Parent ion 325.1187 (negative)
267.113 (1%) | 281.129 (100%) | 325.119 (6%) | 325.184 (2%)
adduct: [M-H]-
neutral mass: 326.1267
candidate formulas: C18H18N2O4 (-2.1 ppm), C10H20ClFN6O3 (-3.0 ppm), C9H17F3N8S (+3.3 ppm), C17H21F2O2P (+3.8 ppm); 27 CHNOPSFCl formulas within 5 ppm
formula: C18H18N2O4
precursor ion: C18H17N2O4-
fragments: 281.129 C17H17N2O2-
smiles: COc1cc(C(=O)O)nc(C(=O)NCC2(c3ccccc3)CC2)c1
instrument: Orbitrap ID-X
collision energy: NCE 20
